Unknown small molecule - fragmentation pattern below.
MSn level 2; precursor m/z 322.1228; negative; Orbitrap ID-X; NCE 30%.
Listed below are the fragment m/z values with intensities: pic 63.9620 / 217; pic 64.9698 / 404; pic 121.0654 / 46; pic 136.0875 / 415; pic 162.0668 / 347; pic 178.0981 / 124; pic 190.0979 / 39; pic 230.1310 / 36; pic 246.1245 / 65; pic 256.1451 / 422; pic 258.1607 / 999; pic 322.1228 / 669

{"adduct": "[M-H]-", "neutral_mass": "323.1304", "precursor_ion": "C15H20N3O3S-", "fragments": "258.1607 C15H20N3O-; 256.1451 C15H18N3O-; 136.0875 C7H10N3-", "neutral_losses": "O2S (sulfur dioxide) to 258.1607", "formula": "C15H21N3O3S", "rdbe": "7", "groups": "amide, sulfone, pyrazole", "smiles": "Cc1c(NC(=O)C2CC23CCS(=O)(=O)CC3)n[nH]c1C1CC1"}
